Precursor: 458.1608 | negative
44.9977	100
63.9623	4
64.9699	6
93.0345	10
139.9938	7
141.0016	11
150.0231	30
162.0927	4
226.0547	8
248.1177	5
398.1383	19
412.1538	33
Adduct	[M+HCOO]-
Formula	C18H27N3O6S
Neutral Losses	CH2O2 (formic acid from the adduct) to 412.1538
Smiles	COc1ccc(S(=O)(=O)N2CCOCC2)cc1C(=O)NCCN1CCOCC1
Name	2-methoxy-N-[2-(4-morpholinyl)ethyl]-5-(4-morpholinylsulfonyl)benzamide
Instrument	Orbitrap ID-X
Collision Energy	NCE 15/20/60 merged
